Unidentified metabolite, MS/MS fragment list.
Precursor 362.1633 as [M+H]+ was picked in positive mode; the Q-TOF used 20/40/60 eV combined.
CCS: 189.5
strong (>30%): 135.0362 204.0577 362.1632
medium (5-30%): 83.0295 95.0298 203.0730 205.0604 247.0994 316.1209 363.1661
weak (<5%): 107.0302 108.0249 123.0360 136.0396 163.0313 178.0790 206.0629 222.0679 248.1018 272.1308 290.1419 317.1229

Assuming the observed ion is [M+H]+, M is 362.1633 - 1.0073 = 361.1560 Da.
Candidates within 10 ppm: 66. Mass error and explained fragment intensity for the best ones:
C14H21F2N5O4 -0.4 ppm, 81%
C18H24N3O3P +1.4 ppm, 82%
C17H20FN5O3 +2.8 ppm, 93%
C15H22F3N5S +3.4 ppm, 86%
C11H21FN9O2P +5.6 ppm, 93%
Parsimony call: C17H20FN5O3 (+2.8 ppm, RDBE 10) beats C11H21FN9O2P, which covers the fragments equally but needs more heteroatom kinds.
What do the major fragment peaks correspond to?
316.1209 C15H15FN5O2+, loss of ethanol (C2H6O)
290.1419 C14H17FN5O+, loss of C3H4O2
247.0994 C12H12FN4O+, loss of C5H9NO2
204.0577 C10H7FN3O+, loss of C7H14N2O2
203.0730 C10H8FN4+, loss of C7H13NO3
95.0298 C6H4F+, loss of C11H17N5O3
Compound: CCOC(=O)N1CCN(C(=O)c2nc(C)n(-c3ccc(F)cc3)n2)CC1; Formula: C17H20FN5O3
